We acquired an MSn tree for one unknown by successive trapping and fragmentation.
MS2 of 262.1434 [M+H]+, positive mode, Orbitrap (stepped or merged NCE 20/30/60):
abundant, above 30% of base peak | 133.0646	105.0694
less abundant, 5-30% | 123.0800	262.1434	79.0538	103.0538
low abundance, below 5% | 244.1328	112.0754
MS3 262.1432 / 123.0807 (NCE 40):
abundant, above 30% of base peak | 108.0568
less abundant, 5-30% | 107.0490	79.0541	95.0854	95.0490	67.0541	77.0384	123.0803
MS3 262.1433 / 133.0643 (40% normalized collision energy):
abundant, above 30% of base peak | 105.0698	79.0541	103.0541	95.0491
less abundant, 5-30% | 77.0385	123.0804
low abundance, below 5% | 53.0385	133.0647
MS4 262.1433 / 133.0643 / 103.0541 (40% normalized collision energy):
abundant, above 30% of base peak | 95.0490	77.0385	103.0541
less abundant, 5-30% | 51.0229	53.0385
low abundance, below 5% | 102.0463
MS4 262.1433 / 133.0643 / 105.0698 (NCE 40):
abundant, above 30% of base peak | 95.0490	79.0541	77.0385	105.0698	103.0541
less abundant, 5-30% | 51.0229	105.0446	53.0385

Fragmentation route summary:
C15H20NO3+, minus C6H11NO2 gives C9H9O+, minus CH2O gives C8H7+
C15H20NO3+, minus C6H11NO2 gives C9H9O+, minus CO gives C8H9+
Proposed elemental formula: C15H19NO3. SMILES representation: Cc1cc(C)cc(C(=O)N2CCCC(C(=O)O)C2)c1.
